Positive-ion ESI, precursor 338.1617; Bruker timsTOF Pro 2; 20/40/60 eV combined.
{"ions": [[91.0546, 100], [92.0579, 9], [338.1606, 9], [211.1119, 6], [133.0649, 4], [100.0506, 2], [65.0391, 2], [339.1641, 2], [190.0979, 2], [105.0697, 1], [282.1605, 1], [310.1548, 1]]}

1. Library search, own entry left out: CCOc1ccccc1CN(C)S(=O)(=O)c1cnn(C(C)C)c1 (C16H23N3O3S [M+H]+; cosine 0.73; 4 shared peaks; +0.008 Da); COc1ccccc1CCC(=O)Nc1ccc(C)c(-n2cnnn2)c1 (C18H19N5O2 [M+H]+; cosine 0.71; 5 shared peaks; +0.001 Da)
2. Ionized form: [M+H]+
3. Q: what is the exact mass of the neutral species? 337.1539
4. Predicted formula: C18H19N5O2
5. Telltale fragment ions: 91.0546 = benzyl/tropylium
6. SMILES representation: O=C(Cn1cnnn1)NCCc1ccc(OCc2ccccc2)cc1
